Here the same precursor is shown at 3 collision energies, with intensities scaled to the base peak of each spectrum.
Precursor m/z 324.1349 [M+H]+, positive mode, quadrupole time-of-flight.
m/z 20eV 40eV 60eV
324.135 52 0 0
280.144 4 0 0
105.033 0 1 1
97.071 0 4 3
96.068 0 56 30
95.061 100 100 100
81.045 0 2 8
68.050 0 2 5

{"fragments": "96.068 C5H8N2+; 95.061 C5H7N2+", "formula": "C18H17N3O3", "smiles": "Cn1cncc1COC(=O)c1nc(-c2ccccc2)oc1C1CC1"}
